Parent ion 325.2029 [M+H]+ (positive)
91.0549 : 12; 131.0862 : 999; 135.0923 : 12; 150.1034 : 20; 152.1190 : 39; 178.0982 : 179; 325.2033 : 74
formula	C19H24N4O
smiles	O=C(NCc1ccc(C2CC2)cc1)N1CCC(c2ccn[nH]2)CC1
instrument	Bruker timsTOF Pro 2
collision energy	20 eV
ccs	171.7
